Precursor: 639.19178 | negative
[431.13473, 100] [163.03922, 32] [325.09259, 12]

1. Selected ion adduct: [M+HCOO]-
2. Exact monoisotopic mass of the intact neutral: 594.1949
3. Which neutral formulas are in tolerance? C28H34O14 (-2.2 ppm), C35H31ClN2O5 (+2.4 ppm), C19H31ClN10O10 (+3.8 ppm), C15H39Cl2F2N10O4PS (-3.9 ppm), C24H32F5N6O2PS (-5.0 ppm); 395 CHNOPSFCl formulas within 5 ppm
4. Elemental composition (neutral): C28H34O14
5. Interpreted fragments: 431.13473 C22H23O9-; 325.09259 C15H17O8-; 163.03922 C9H7O3-
6. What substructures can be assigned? ester, alcohol, glycoside, benzene ring
7. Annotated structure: O=C(C=Cc1ccc(OC2OC(CO)C(O)C(O)C2O)cc1)OCc1ccc(OC2OC(CO)C(O)C(O)C2O)cc1
8. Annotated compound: Shancigusin I
9. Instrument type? Orbitrap ID-X
10. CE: NCE 20
